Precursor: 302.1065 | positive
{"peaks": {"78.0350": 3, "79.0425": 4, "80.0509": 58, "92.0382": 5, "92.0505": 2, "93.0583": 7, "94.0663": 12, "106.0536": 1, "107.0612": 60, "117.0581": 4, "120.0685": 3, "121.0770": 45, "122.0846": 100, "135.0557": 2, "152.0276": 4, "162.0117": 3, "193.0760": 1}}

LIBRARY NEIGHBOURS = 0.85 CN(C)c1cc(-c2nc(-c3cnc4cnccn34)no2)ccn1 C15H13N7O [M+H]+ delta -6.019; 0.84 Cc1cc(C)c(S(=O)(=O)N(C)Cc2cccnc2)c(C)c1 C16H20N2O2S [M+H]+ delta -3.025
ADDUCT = [M+H]+
FORMULA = C16H16ClN3O
GROUPS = amide; benzene ring; pyridine; aryl chloride
SMILES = CN(C)c1cc(C(=O)N2CCc3c(Cl)cccc32)ccn1
INSTRUMENT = Bruker timsTOF Pro 2
COLLISION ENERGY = 60 eV
CCS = 175.5
